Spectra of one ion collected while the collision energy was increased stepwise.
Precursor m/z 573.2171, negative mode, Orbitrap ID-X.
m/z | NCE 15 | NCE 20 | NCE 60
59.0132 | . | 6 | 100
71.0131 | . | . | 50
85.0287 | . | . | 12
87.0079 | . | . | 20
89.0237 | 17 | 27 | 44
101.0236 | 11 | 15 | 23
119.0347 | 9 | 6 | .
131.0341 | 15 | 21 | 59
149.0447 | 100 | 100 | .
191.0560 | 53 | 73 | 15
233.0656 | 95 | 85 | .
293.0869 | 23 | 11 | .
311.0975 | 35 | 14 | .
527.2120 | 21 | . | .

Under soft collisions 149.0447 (C5H9O5-) leads; under hard collisions 59.0132 (C2H3O2-) leads.
Which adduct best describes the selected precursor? [M+HCOO]-
Label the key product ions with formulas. 527.2120 C25H35O12-; 311.0975 C11H19O10-; 293.0869 C11H17O9-; 233.0656 C9H13O7-; 191.0560 C7H11O6-; 149.0447 C5H9O5-; 131.0341 C5H7O4-; 101.0236 C4H5O3-
Formula: C25H36O12
Assigned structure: C1(OC(CCO)CCC=CC#CC#CC=CCO)OC(CO)C(O)C(O)C1OC1OCC(O)C(O)C1O
Name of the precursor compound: Coreoside b
